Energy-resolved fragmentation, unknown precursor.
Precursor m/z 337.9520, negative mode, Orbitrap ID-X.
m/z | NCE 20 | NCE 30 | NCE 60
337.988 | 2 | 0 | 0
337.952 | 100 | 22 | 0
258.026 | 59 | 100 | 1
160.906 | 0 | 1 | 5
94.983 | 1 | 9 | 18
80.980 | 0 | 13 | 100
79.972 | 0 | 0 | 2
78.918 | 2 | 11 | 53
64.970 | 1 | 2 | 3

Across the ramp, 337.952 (C10H13BrNO3S2-) is the base peak at the low end and 80.980 (C4HS-) at the high end.
Question: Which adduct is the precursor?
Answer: [M-H]-
Question: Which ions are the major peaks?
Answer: 258.026 C10H12NO3S2-, 80.980 C4HS-, 78.918 Br-
Question: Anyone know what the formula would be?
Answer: C10H14BrNO3S2
Question: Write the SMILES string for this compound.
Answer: C1CC(CNS(=O)(=O)c2ccc(Br)s2)CCO1
